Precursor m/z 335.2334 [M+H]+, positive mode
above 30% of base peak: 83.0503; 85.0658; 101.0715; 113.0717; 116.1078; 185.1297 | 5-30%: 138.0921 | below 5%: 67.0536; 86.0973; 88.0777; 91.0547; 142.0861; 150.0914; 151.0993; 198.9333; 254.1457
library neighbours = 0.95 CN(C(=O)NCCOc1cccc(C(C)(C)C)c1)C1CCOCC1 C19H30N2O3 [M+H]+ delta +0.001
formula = C19H30N2O3
smiles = O=C(NCCOc1ccccc1C(C)(C)C)N(C)C1CCOCC1
instrument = Bruker timsTOF Pro 2
collision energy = 40 eV
ccs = 270.6
